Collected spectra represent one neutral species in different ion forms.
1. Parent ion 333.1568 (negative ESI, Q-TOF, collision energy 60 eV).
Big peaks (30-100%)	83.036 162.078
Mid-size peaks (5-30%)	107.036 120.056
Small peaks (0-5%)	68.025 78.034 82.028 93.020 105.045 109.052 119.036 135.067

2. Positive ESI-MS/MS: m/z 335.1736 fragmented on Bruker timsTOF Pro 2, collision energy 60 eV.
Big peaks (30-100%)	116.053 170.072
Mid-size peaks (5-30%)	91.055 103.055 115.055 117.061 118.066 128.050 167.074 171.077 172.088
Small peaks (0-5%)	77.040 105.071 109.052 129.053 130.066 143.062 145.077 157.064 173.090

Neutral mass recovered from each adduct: 334.1641 from 333.1568 as [M-H]-, 334.1663 from 335.1736 as [M+H]+.
FORMULA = C17H18N8
FRAGMENTS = from the [M-H]- precursor, 162.078 C7H8N5-
SMILES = n1cnn(Cc2ccccc2CNc2c(C)c(C)nc3ncnn23)c1
